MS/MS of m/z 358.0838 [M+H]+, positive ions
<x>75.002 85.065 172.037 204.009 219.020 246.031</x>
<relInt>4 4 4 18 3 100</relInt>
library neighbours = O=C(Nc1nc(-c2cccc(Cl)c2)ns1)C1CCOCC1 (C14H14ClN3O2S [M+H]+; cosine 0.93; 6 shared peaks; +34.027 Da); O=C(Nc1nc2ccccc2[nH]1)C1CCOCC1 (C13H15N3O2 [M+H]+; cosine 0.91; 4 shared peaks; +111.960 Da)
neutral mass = 357.0759
candidate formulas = C18H16NO5P (-0.2 ppm), C15H14F3N3O2S (+1.8 ppm), C20H11F4NO (-3.2 ppm), C10H17F2N5O3S2 (+6.8 ppm); 119 CHNOPSFCl formulas within 10 ppm
formula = C15H14F3N3O2S
smiles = O=C(Nc1nc(-c2cccc(C(F)(F)F)c2)ns1)C1CCOCC1
instrument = Bruker timsTOF Pro 2
collision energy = 40 eV
ccs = 182.7
